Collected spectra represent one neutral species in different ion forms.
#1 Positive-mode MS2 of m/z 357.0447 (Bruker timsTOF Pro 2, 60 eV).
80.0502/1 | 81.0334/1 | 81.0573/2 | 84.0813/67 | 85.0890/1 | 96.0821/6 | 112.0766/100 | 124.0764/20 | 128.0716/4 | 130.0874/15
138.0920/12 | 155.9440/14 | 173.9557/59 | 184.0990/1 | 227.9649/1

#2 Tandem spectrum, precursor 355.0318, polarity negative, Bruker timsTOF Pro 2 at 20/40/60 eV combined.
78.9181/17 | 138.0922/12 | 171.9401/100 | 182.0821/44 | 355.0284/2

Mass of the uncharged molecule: 356.0374 from 357.0447 as [M+H]+; 356.0391 from 355.0318 as [M-H]-.
1. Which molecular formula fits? C14H17BrN2O4
2. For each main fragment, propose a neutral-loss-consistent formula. from the [M-H]- precursor, 182.0821 C9H12NO3-; 171.9401 C5H3BrNO-; 138.0922 C8H12NO-; 78.9181 Br-
3. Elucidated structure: O=C(O)C1CCCN(C(=O)CCn2cc(Br)ccc2=O)C1
